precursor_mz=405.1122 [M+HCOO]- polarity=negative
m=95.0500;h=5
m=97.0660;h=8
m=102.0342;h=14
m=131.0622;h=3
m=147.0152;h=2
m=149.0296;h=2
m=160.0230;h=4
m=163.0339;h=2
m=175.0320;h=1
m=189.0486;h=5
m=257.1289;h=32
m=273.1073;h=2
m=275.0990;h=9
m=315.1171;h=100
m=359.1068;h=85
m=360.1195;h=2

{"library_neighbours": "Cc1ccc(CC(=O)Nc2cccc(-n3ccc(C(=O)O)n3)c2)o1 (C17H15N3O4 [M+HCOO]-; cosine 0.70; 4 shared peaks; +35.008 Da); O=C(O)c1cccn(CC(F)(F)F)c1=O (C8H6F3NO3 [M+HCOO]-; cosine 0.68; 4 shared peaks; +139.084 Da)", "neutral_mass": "360.1144", "candidate_formulas": "C18H20N2O4S (-1.1 ppm), C11H26ClN4O3PS (-3.3 ppm), C16H23ClFN2O2P (-8.3 ppm); 108 CHNOPSFCl formulas within 10 ppm", "formula": "C18H20N2O4S", "fragments": "359.1068 C18H19N2O4S-, 315.1171 C17H19N2O2S-, 102.0342 C7H4N-", "neutral_losses": "CH2O2 (formic acid from the adduct) to 359.1068", "smiles": "O=C(O)c1csc(-c2cccc(CNC(=O)C3(O)CCCCC3)c2)n1", "instrument": "Bruker timsTOF Pro 2", "collision_energy": "stepped 20/40/60 eV", "ccs": "190.6"}
